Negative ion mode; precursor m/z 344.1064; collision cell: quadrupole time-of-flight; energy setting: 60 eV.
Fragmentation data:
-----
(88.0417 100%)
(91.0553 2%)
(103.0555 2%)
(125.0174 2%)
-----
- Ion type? [M-H]-
- Molecule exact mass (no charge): 345.1132
- Best-matching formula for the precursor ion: C19H19ClNO3-
- Major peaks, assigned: 88.0417 C3H6NO2-
- What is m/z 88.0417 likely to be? C3H6NO2-
- From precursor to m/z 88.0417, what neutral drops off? C16H13ClO
- Neutral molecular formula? C19H20ClNO3
- Index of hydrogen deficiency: 10
- Groups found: carboxylic acid, amide, benzene ring, aryl chloride
- Elucidated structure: CC(NC(=O)C(Cc1ccccc1)Cc1ccc(Cl)cc1)C(=O)O
- Identify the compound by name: (2R)-2-{2-[(4-chlorophenyl)methyl]-3-phenylpropanamido}propanoic acid
